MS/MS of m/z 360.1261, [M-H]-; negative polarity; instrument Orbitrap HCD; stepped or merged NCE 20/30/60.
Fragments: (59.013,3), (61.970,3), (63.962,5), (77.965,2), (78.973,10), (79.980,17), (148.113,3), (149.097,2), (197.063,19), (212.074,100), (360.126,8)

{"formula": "C19H23NO4S", "smiles": "c1ccccc1C(CC(=O)O)NS(=O)(=O)c1cc(CC)ccc1CC"}
